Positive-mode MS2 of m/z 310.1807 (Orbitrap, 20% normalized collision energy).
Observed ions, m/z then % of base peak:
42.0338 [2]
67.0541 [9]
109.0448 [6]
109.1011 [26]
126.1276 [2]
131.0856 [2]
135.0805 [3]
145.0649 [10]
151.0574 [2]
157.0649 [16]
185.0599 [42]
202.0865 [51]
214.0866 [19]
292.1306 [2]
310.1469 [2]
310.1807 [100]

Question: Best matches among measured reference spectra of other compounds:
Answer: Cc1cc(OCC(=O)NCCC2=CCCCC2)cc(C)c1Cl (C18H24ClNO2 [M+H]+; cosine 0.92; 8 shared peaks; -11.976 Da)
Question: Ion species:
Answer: [M+H]+
Question: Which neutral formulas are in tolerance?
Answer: C11H25FN5O2P (+1.4 ppm), C20H23NO2 (+1.8 ppm), C17H24FNO3 (-1.9 ppm), C10H24FN7OS (-4.2 ppm); 11 CHNOPSFCl formulas within 5 ppm
Question: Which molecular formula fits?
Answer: C20H23NO2
Question: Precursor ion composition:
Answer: C20H24NO2+
Question: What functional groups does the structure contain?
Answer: amide, benzene ring
Question: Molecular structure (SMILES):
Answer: O=C(COc1ccc2ccccc2c1)NCCC1=CCCCC1
